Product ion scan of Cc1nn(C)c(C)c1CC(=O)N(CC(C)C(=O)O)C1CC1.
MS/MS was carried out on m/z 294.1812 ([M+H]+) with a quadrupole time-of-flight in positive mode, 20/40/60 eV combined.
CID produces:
82.0653	8
123.0920	100
144.1023	6
151.0869	13
169.0974	4
294.1818	35
